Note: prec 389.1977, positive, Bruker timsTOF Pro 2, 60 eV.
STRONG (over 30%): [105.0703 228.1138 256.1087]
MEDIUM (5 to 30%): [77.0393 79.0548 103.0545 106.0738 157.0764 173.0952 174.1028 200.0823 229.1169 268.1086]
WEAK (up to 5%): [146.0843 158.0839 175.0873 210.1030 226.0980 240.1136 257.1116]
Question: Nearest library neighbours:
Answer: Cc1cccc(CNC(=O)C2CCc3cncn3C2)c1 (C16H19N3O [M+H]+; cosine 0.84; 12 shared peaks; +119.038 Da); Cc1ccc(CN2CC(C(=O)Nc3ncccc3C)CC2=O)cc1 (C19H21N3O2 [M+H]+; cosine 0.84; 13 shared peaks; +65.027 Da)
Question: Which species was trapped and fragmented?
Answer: [M+H]+
Question: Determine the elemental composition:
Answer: C23H24N4O2
Question: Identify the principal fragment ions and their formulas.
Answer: 268.1086 C15H14N3O2+; 256.1087 C14H14N3O2+; 228.1138 C13H14N3O+; 200.0823 C11H10N3O+; 105.0703 C8H9+; 103.0545 C8H7+; 79.0548 C6H7+; 77.0393 C6H5+
Question: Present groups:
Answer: amide, lactam, benzene ring, imidazole
Question: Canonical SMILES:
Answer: n1(C)ccnc1-c1cccc(NC(=O)C2CC(=O)N(C(C)c3ccccc3)C2)c1
